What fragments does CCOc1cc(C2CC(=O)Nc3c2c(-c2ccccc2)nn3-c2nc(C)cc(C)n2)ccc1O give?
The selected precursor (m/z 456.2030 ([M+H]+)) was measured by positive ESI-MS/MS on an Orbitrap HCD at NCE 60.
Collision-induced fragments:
+++ (above 30% of base peak): 124.087; 125.071; 150.066; 225.114; 263.081; 276.124 [C16H14N5+]; 292.119 [C16H14N5O+]; 318.135 [C18H16N5O+].
